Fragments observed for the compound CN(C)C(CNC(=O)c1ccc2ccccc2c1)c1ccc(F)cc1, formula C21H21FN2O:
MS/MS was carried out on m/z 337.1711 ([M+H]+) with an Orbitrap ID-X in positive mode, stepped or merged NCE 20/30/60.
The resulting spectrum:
>30%: 292.1133 [C19H15FNO+] 155.0490 [C11H7O+]
5-30%: 155.0603 145.0644
<5%: 337.1712 [C21H22FN2O+] 127.0541 [C10H7+]
